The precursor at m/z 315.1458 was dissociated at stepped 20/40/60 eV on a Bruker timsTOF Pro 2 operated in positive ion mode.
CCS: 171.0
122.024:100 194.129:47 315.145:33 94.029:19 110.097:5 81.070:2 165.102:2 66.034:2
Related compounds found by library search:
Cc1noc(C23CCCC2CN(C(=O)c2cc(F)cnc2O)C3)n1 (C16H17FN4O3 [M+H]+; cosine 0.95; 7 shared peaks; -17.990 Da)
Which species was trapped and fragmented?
[M+H]+
Identify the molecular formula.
C16H18N4O3
Assign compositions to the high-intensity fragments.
194.129 C10H16N3O+; 122.024 C6H4NO2+; 110.097 C7H12N+; 94.029 C5H4NO+
Any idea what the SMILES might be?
Cc1noc(C23CCCC2CN(C(=O)c2ccc(O)nc2)C3)n1
